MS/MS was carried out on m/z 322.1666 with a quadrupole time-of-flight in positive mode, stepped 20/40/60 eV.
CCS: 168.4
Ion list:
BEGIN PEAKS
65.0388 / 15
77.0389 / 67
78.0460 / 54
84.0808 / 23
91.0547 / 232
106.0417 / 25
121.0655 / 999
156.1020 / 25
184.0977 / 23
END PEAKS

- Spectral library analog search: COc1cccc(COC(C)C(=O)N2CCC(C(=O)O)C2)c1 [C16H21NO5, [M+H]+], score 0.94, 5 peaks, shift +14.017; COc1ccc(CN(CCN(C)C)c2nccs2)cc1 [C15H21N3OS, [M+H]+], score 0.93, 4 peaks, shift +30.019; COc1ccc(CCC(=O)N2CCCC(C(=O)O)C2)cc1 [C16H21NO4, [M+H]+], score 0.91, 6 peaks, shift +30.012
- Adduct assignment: [M+H]+
- Which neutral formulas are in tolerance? C18H19N5O (+1.1 ppm), C7H22ClF2N9O (-3.3 ppm), C14H27NO5S (-5.2 ppm), C17H23NO5 (+5.3 ppm); 27 CHNOPSFCl formulas within 10 ppm
- Formula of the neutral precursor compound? C17H23NO5
- Formula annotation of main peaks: 121.0655 C8H9O+; 91.0547 C7H7+; 77.0389 C6H5+
- Fingerprint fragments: 91.0547 = benzyl/tropylium, 84.0808 = tetrahydropyridinium (piperidine type), 77.0389 = phenyl
- What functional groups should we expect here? carboxylic acid; amide; methoxy; benzene ring; piperidine
- Inferred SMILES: COc1cccc(COC(C)C(=O)N2CCCCC2C(=O)O)c1
- What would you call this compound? (2R)-1-{2-[(3-methoxyphenyl)methoxy]propanoyl}piperidine-2-carboxylic acid
